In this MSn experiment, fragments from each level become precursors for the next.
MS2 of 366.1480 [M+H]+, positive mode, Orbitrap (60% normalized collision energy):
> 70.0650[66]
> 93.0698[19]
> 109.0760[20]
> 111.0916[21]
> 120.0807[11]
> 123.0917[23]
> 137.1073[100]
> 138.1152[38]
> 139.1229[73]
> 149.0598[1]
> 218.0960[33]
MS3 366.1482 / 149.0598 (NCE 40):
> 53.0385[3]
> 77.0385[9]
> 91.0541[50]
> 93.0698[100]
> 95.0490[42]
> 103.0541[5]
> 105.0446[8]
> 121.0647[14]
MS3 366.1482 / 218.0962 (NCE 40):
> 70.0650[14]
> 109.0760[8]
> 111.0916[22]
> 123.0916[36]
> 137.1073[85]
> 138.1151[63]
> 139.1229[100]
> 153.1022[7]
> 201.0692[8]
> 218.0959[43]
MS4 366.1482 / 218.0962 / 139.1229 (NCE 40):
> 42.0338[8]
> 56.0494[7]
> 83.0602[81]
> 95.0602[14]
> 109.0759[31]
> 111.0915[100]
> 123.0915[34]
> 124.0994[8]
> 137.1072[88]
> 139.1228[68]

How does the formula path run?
C17H24N3O4S+, minus C8H15N3O2S gives C9H9O2+
Molecular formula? C17H23N3O4S
What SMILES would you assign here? c1(S(=O)(=O)NC(C(=O)O)c2cccc(C)c2)c(CC)nn(C)c1CC
